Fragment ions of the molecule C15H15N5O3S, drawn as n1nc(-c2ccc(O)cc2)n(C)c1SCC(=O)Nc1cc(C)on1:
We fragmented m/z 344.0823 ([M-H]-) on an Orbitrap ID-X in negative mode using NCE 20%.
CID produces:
Big peaks (30-100%) at m/z 205.0316, 246.0343.
Mid-size peaks (5-30%) at m/z 206.0394, 97.0406, 344.0835, 174.0673, 218.0393.
Small peaks (0-5%) at m/z 270.1001.
